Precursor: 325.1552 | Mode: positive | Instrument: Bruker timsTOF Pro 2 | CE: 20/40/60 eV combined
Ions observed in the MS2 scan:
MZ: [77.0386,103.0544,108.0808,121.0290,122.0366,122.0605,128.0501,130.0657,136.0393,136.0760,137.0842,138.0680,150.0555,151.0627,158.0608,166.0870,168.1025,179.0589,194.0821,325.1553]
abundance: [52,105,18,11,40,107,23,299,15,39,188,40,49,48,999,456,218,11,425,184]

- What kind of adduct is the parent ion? [M+H]+
- exact_mass_neutral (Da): 324.1474
- Which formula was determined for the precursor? C19H21N2O3+
- Product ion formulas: 194.0821 C10H12NO3+, 168.1025 C9H14NO2+, 166.0870 C9H12NO2+, 158.0608 C10H8NO+, 130.0657 C9H8N+
- What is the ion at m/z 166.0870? C9H12NO2+
- Determine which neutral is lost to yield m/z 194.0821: C9H9N
- Characteristic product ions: 130.0657 = indolylmethyl (quinolinium), 77.0386 = phenyl
- what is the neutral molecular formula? C19H20N2O3
- Equivalents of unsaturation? 11
- Contained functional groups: amide; methoxy; benzene ring; indole
- Canonical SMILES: COc1ccc(N(C)C(=O)c2c(C)[nH]c3ccccc23)cc1OC
